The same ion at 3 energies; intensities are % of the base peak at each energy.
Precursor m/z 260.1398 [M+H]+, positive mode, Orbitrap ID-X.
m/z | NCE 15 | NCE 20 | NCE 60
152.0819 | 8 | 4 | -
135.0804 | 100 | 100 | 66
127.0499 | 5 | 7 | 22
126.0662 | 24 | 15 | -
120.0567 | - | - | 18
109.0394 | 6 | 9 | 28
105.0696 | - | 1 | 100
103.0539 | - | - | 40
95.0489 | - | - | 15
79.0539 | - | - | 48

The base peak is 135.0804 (C9H11O+) when the collision energy is low and 105.0696 (C8H9+) when it is high.
Q: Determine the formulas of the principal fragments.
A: 135.0804 C9H11O+, 126.0662 C5H8N3O+, 109.0394 C5H5N2O+, 105.0696 C8H9+, 103.0539 C8H7+, 95.0489 C6H7O+, 79.0539 C6H7+
Q: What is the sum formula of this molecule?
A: C14H17N3O2
Q: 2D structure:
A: COc1ccc(C(C)NC(=O)c2ccn(C)n2)cc1
